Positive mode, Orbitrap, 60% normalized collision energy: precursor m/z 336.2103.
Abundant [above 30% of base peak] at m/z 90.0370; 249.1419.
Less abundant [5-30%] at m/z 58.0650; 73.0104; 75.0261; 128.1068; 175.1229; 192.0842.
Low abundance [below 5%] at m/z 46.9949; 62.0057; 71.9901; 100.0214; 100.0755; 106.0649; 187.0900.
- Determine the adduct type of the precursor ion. [M+H]+
- Elemental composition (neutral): C18H29N3OS
- Functional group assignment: tertiary amine, aniline nitrogen, benzene ring, morpholine
- Connectivity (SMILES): N(CCCN1CCOCC1)C(=S)Nc1ccc(CCCC)cc1
